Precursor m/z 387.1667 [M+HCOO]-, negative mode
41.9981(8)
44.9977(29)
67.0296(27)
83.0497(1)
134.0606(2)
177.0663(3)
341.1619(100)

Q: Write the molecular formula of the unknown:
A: C18H22N4O3
Q: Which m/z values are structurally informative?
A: 41.9981 = cyanate
Q: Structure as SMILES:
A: O=C(NC1CC(Cn2cccn2)CC1O)c1cnc2c(c1)CCCO2
Q: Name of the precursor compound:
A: rac-N-[(1R,2R)-2-hydroxy-4-[(1H-pyrazol-1-yl)methyl]cyclopentyl]-2H,3H,4H-pyrano[2,3-b]pyridine-6-carboxamide
Q: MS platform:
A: Orbitrap ID-X
Q: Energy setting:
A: merged NCE 15/20/60
